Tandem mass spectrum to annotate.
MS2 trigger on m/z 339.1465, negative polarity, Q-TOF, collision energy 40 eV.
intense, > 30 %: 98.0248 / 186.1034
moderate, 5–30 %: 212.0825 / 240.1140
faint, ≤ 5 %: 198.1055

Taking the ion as [M-H]-, the neutral mass is 339.1465 + 1.0073 = 340.1538 Da.
Note: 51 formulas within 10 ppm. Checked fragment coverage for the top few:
C18H20N4O3 +0.7 ppm, 100%
C11H20N10OS -1.3 ppm, 100%
C10H24N6O5S +2.6 ppm, 100%
Tied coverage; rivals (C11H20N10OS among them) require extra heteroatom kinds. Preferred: C18H20N4O3, +0.7 ppm, RDBE 11.
Annotated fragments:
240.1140 C14H14N3O-, loss of C4H5NO2
212.0825 C12H10N3O-, loss of C6H9NO2
186.1034 C11H12N3-, loss of C7H7NO3
98.0248 C4H4NO2-, loss of C14H15N3O
ID: Cc1cc(C)cc(-c2cc(NC(=O)CCN3C(=O)CCC3=O)[nH]n2)c1  FORMULA: C18H20N4O3
